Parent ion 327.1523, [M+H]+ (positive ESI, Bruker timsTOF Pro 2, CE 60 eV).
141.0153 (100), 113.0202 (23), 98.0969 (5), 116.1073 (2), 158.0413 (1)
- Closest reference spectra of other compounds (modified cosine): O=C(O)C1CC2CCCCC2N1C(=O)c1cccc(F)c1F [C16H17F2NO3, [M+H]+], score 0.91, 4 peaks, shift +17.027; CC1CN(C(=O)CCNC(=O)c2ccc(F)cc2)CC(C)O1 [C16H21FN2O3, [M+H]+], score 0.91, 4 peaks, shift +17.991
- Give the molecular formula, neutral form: C16H20F2N2O3
- What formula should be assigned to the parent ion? C16H21F2N2O3+
- Fragmentation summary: 141.0153 C7H3F2O+, 113.0202 C6H3F2+, 98.0969 C6H12N+
- Loss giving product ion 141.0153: C9H18N2O2
- Anyone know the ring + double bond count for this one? 7
- Proposed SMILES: C(CNC(=O)c1ccc(F)cc1F)C(=O)N1CC(C)OC(C)C1
